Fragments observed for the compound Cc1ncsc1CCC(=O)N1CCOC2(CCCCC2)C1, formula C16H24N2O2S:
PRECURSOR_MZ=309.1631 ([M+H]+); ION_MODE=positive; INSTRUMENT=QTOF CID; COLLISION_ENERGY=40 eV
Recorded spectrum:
major (30-100%):
95.086 112.022 154.033 156.139 215.086
moderate (5-30%):
126.038 172.043 309.164
CCS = 180.0
